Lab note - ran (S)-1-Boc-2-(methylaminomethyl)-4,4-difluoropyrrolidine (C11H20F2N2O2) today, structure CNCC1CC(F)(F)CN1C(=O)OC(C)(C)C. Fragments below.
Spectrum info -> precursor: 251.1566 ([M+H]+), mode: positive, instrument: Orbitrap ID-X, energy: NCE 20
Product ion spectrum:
    120.062: 31 C5H8F2N+
    151.104: 46 C6H13F2N2+
    195.094: 100 C7H13F2N2O2+
